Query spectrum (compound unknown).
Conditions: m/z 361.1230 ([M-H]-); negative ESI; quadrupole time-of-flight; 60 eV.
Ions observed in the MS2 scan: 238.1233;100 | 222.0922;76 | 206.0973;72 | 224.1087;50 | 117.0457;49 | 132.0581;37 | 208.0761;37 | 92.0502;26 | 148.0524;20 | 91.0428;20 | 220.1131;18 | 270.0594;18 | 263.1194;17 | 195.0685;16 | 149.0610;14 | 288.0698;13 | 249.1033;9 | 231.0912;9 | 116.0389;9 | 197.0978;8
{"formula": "C18H22N2O4S", "smiles": "COc1cc(C)c(C(C)C)cc1S(=O)(=O)Nc1ccccc1C(N)=O"}
